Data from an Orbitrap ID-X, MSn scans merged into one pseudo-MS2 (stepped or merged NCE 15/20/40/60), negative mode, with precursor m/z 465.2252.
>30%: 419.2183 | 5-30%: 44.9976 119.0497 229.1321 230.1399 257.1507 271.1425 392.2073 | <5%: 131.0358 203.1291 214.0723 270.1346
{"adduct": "[M+HCOO]-", "candidate_formulas": "C19H33FN2O7 (-0.4 ppm), C20H32ClF3N4 (+0.6 ppm), C23H28N6O2 (-0.9 ppm), C22H32N2O6 (+2.3 ppm), C21H33N4O3P (-4.8 ppm); 52 CHNOPSFCl formulas within 5 ppm", "formula": "C23H28N6O2", "rdbe": "13", "smiles": "COc1ccc(CCC(=O)Nc2cnn(-c3ncncc3N3CCC(C)CC3)c2)cc1", "name": "3-(4-METHOXYPHENYL)-N-{1-[5-(4-METHYLPIPERIDIN-1-YL)PYRIMIDIN-4-YL]-1H-PYRAZOL-4-YL}PROPANAMIDE"}
